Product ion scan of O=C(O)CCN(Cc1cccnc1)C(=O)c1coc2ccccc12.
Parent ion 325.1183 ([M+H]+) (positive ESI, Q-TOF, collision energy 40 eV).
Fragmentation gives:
145.029|100; 92.050|13; 179.130|10; 94.066|4; 89.039|3; 236.071|2; 210.093|2; 117.034|2
